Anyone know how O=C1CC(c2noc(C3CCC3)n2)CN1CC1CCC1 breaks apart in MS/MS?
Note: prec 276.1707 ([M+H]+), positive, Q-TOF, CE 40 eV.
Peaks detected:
mass_to_charge = { 126.067, 84.056, 148.087, 84.045, 98.072, 166.098, 194.129, 109.041, 81.046, 121.078, 138.067, 152.108 };
i = { 1.000, 0.367, 0.290, 0.250, 0.200, 0.130, 0.113, 0.069, 0.065, 0.038, 0.038, 0.038 };
